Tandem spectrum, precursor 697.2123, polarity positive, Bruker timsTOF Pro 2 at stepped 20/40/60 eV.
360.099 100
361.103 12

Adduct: [2M+Na]+
Formula: C15H19N3O4S
